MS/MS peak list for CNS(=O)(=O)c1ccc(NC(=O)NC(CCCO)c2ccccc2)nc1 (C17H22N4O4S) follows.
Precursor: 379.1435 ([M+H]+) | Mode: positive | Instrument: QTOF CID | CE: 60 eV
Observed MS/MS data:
intense (above 30% of base peak): 91.0548 [C7H7+] 94.0531 [C5H6N2+] 131.0863 [C10H11+] | moderate (5-30%): 78.0341 [C5H4N+] 93.0454 [C5H5N2+] 111.0561 [C5H7N2O+] 115.0548 [C9H7+] 116.0627 [C9H8+] 120.0327 [C6H4N2O+] 129.0706 [C10H9+] 188.0493 214.0285
Collision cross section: 194.1
